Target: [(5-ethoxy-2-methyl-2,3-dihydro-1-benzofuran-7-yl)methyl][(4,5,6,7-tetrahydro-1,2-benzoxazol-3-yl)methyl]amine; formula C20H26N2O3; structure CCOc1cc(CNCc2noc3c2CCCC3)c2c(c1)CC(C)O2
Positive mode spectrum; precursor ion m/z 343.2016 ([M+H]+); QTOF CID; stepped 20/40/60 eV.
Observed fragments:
peak 91.0545 / 12, peak 107.0858 / 6, peak 115.0544 / 7, peak 117.0701 / 9, peak 135.0808 / 35, peak 145.0651 / 4, peak 163.0757 / 17, peak 191.1072 / 100
CCS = 191.6
